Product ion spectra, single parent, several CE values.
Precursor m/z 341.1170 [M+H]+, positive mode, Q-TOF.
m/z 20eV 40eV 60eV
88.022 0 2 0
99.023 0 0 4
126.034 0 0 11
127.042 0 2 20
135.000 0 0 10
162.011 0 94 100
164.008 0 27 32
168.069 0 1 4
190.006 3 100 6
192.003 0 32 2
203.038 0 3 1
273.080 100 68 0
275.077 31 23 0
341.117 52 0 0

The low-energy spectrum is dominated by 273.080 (C15H14ClN2O+), the high-energy spectrum by 162.011 (C9H5ClN+).
fragments: 273.080 C15H14ClN2O+; 190.006 C10H5ClNO+; 162.011 C9H5ClN+; 127.042 C9H5N+; 126.034 C9H4N+
formula: C18H17ClN4O
smiles: O=C(c1ccnc2cc(Cl)ccc12)N1CCCC1Cn1cccn1
name: 7-chloro-4-{2-[(1H-pyrazol-1-yl)methyl]pyrrolidine-1-carbonyl}quinoline
